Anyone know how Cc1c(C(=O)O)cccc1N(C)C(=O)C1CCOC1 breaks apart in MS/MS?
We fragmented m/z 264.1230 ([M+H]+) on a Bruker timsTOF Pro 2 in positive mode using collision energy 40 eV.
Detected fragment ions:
91.0548 (29) = C7H7+; 117.0578 (21) = C8H7N+; 118.0651 (16) = C8H8N+; 120.0810 (100) = C8H10N+; 131.0733 (31) = C9H9N+; 132.0810 (21) = C9H10N+; 144.0811 (19) = C10H10N+; 145.0884 (16) = C10H11N+; 146.0968 (17) = C10H12N+; 148.0762 (36) = C9H10NO+; 160.0759 (23) = C10H10NO+; 204.0657 (27) = C11H10NO3+
